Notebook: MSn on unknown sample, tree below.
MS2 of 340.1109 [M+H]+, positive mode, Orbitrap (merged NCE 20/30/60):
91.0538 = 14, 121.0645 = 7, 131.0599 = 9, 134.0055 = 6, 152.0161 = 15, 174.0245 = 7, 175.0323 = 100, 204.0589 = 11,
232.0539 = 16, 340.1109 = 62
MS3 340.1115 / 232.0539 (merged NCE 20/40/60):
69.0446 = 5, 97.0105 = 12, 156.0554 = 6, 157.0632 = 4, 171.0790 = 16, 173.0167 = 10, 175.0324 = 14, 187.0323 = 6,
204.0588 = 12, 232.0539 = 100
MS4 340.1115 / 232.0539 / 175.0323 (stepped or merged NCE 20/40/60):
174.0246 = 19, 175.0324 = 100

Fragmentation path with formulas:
C18H18N3O2S+, minus C7H8O gives C11H10N3OS+, minus C2H3NO gives C9H7N2S+
Proposed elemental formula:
C18H17N3O2S
Structure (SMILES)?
Cc1ccccc1OCC(=O)NCc1nccnc1-c1ccsc1
